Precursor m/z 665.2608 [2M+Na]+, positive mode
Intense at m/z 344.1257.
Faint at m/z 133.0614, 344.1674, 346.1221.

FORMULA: C15H20ClN5O
SMILES: Cc1ccc(NC(=O)CN(C)Cc2nnc(C)n2C)cc1Cl
INSTRUMENT: Bruker timsTOF Pro 2
COLLISION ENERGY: 60 eV
CCS: 248.6
